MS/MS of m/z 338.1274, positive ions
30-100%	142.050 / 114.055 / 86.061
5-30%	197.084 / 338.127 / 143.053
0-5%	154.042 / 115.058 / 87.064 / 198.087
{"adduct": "[M+H]+", "formula": "C16H20ClN3O3", "smiles": "O=C(CN1CCOCC1=O)N1CCN(c2cccc(Cl)c2)CC1", "instrument": "Bruker timsTOF Pro 2", "collision_energy": "stepped 20/40/60 eV", "ccs": "174.3"}
